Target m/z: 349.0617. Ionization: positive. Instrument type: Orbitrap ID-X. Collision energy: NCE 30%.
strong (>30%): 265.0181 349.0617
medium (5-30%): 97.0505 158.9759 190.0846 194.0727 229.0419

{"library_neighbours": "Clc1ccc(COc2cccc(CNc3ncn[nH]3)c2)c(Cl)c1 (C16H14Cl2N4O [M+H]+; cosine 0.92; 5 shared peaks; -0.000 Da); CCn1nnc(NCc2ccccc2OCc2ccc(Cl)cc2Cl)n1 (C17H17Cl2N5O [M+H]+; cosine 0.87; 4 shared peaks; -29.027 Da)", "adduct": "[M+H]+", "candidate_formulas": "C16H14Cl2N4O (-0.1 ppm), C10H19F2N2O3PS2 (+0.4 ppm), C21H13ClO3 (-2.6 ppm); 67 CHNOPSFCl formulas within 5 ppm", "formula": "C16H14Cl2N4O", "fragments": "265.0181 C14H11Cl2O+, 229.0419 C14H10ClO+, 190.0846 C9H10N4O+, 158.9759 C7H5Cl2+, 97.0505 C3H5N4+", "smiles": "Clc1cccc(Cl)c1COc1cccc(CNc2ncn[nH]2)c1"}
